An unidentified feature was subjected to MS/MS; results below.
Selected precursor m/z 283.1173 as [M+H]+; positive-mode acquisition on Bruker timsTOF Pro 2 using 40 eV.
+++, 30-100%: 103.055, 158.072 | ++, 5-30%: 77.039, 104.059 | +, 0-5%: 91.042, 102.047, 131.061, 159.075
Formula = C13H13F3N4
Smiles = FC(F)(F)C1CN(Cc2cnn(-c3ccccc3)n2)C1
